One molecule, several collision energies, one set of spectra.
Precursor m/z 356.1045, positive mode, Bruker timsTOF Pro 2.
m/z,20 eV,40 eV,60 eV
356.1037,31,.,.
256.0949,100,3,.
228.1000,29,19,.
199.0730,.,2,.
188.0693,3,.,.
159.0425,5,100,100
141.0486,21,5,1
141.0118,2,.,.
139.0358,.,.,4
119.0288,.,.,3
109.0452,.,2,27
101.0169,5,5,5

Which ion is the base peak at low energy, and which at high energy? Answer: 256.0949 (C13H13F3NO+) and 159.0425 (C8H6F3+), respectively.
ADDUCT	[M+H]+
FORMULA	C16H16F3N3OS
SMILES	O=C(CN(Cc1ccc(C(F)(F)F)cc1)C1CC1)Nc1nccs1
